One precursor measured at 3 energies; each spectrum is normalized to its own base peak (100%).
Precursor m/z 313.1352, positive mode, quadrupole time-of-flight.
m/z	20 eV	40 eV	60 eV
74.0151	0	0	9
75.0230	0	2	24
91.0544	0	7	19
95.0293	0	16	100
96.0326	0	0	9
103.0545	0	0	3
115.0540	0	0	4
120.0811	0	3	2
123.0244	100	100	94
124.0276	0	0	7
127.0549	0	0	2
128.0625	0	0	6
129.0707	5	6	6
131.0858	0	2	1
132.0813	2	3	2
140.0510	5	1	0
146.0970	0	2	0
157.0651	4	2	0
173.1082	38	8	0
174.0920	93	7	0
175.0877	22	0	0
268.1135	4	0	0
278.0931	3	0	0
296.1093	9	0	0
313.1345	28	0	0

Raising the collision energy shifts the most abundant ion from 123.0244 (C7H4FO+) to 95.0293 (C6H4F+).
Anyone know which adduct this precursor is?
[M+H]+
Which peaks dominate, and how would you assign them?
123.0244 C7H4FO+; 95.0293 C6H4F+; 91.0544 C7H7+; 75.0230 C6H3+
Assigned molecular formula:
C18H17FN2O2
Write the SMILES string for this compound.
O=C1CCC(NC(=O)c2ccccc2F)C(c2ccccc2)N1
Assigned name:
rac-2-fluoro-N-[(2R,3S)-6-oxo-2-phenylpiperidin-3-yl]benzamide
